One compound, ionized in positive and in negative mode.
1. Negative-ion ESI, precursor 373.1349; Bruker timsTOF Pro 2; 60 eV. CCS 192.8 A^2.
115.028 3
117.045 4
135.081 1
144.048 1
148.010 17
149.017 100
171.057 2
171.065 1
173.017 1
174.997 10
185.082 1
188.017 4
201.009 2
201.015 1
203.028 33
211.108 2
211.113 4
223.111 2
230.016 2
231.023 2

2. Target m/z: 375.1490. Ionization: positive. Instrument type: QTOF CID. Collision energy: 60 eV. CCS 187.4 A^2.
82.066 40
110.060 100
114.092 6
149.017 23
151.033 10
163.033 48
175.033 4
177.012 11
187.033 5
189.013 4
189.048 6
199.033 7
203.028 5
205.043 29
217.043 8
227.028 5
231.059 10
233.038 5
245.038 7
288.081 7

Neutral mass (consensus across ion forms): 374.1422 from 373.1349 as [M-H]-; 374.1417 from 375.1490 as [M+H]+
formula: C18H22N4O3S
fragments: from the [M-H]- precursor, 203.028 C10H7N2OS-; 188.017 C10H6NOS-; 174.997 C8H3N2OS-; 149.017 C7H5N2S-
smiles: O=C(Nc1ccc2scnc2c1)C1CC(=O)N(CCN2CCOCC2)C1
